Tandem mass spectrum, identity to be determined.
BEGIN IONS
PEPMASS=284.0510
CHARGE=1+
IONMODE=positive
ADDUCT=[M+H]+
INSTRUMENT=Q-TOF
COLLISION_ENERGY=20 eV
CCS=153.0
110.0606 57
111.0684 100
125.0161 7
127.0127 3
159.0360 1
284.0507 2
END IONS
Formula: C13H14ClNO2S
Smiles: Cc1nc(CS(=O)Cc2ccc(Cl)cc2)oc1C
